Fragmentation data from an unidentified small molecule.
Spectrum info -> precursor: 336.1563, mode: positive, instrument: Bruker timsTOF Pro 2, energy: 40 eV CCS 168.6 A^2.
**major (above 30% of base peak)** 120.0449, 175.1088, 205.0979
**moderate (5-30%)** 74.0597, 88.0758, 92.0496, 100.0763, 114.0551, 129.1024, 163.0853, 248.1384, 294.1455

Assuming [M+H]+, subtracting the adduct gives 336.1563 - 1.0073 = 335.1490 Da for the neutral.
Of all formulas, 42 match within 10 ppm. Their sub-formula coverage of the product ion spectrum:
C16H21N3O5 +2.7 ppm, 100%
C14H18FN7O2 -4.7 ppm, 100%
C10H22N7O4P +5.8 ppm, 100%
C15H22N5O2P -6.2 ppm, 100%
C11H19F2N7O3 -8.1 ppm, 83%
Parsimony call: C16H21N3O5 (+2.7 ppm, RDBE 8) beats C14H18FN7O2, which covers the fragments equally but needs more heteroatom kinds.
Sub-formulas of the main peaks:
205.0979 C11H13N2O2+, loss of C5H9NO3
175.1088 C7H15N2O3+, loss of C9H7NO2
120.0449 C7H6NO+, loss of C9H16N2O4
100.0763 C5H10NO+, loss of C11H12N2O4; methylene-morpholinium
92.0496 C6H6N+, loss of C10H16N2O5
The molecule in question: 2-[N-({4-[2-(pyridin-3-yl)acetyl]morpholin-2-yl}methyl)acetamido]acetic acid (C16H21N3O5), SMILES C(C1CN(C(=O)Cc2cccnc2)CCO1)N(CC(=O)O)C(C)=O.
